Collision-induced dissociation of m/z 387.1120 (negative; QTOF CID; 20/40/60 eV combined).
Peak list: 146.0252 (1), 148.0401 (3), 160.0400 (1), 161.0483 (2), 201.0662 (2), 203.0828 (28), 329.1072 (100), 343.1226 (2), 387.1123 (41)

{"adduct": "[M-H]-", "neutral_mass": "388.1190", "fragments": "329.1072 C18H18ClN2O2-; 203.0828 C11H11N2O2-; 148.0401 C8H6NO2-", "formula": "C20H21ClN2O4", "rdbe": "11", "smiles": "c1cccc(Cl)c1CN1CCN(C(=O)c2cccc(OCC(=O)O)c2)CC1"}
